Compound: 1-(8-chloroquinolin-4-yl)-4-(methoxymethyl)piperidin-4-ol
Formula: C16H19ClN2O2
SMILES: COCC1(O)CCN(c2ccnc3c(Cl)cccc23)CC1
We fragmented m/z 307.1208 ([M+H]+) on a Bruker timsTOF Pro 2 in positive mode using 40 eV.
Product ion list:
peaks = [(155.062,40),(156.068,33,"C10H8N2+"),(164.027,82,"C9H7ClN+"),(179.038,31,"C9H8ClN2+"),(191.038,656,"C10H8ClN2+"),(205.054,67,"C11H10ClN2+"),(245.085,57,"C14H14ClN2+"),(261.080,70,"C14H14ClN2O+"),(279.091,74,"C14H16ClN2O2+"),(307.121,1000,"C16H20ClN2O2+")]
CCS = 168.9
